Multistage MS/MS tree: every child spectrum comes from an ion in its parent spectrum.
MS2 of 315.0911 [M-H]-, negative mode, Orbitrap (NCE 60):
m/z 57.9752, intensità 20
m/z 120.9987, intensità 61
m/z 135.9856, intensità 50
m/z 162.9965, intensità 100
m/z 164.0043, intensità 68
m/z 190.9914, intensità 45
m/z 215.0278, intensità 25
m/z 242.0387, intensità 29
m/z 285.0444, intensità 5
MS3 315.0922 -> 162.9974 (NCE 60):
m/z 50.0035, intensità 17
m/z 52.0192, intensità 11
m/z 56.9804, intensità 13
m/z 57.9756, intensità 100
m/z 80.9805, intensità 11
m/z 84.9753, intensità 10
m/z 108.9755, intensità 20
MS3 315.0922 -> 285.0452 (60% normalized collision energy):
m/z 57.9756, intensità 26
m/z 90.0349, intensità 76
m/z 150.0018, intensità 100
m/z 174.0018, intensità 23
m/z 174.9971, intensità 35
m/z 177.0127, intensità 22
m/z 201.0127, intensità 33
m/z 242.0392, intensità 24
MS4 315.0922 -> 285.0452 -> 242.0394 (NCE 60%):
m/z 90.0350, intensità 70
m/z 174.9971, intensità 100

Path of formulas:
C15H15N4O2S- -(C8H12N2O)-> C7H3N2OS-
C15H15N4O2S- -(C2H6)-> C13H9N4O2S- -(CHNO)-> C12H8N3OS-
FORMULA	C15H16N4O2S
SMILES	CCn1nc(C)cc1C(=O)Nc1nc2ccc(OC)cc2s1
